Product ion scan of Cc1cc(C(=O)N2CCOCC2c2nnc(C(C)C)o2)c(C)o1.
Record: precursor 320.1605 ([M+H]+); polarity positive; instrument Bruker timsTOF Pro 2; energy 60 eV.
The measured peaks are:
over 30%	123.0443
5 to 30%	81.0337	95.0492
Ion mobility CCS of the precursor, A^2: 176.3
